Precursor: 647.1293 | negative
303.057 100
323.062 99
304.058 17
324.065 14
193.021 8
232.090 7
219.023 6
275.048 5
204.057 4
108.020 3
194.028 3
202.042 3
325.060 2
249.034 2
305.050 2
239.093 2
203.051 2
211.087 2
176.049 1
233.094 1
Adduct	[2M-H]-
Neutral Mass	324.0692
Formula	C13H13FN4O3S
Groups	amide, sulfonamide, benzene ring, pyrazole, aryl fluoride
Smiles	O=C(Nc1cn[nH]c1)c1ccc(F)c(S(=O)(=O)NC2CC2)c1
Instrument	Bruker timsTOF Pro 2
Collision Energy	20/40/60 eV combined
Ccs	230.6
